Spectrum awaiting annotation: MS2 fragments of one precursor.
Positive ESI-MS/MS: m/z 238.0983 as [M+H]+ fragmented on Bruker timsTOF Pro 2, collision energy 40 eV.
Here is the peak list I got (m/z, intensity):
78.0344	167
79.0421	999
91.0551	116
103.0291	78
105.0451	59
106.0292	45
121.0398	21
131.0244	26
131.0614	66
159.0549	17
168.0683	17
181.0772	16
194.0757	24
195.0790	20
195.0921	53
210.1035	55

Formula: C14H11N3O
Smiles: Cc1ccc(-c2noc(-c3cccnc3)n2)cc1
Name: 3-[3-(4-methylphenyl)-1,2,4-oxadiazol-5-yl]pyridine
